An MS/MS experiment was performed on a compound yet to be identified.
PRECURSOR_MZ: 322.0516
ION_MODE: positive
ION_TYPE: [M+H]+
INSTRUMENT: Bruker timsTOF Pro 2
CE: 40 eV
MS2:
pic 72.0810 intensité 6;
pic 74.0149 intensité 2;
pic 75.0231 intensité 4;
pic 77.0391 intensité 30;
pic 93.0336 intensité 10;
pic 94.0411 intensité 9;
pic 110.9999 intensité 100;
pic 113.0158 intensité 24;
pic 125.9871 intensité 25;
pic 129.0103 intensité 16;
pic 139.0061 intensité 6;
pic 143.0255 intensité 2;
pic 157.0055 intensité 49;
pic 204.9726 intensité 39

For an [M+H]+ ion, the uncharged species has mass 322.0516 - 1.0073 = 321.0443 Da.
Mass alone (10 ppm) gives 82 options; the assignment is C12H16ClNO5S, error +1.7 ppm, RDBE 5.
The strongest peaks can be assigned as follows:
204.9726 C7H6ClO3S+, loss of C5H11NO2
129.0103 C6H6ClO+, loss of C6H11NO4S
113.0158 C6H6Cl+, loss of C6H11NO5S
110.9999 C6H4Cl+, loss of C6H13NO5S
77.0391 C6H5+, loss of C6H12ClNO5S; phenyl
Substructure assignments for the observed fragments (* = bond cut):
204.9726 *S(=O)(=O)c1ccc(Cl)cc1OC
129.0103 *Oc1cc(Cl)ccc1*
113.0158 *c1ccc(Cl)cc1*
110.9999 *c1ccc(Cl)cc1*
These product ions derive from CCCN(CC(=O)O)S(=O)(=O)c1ccc(Cl)cc1OC, molecular formula C12H16ClNO5S.
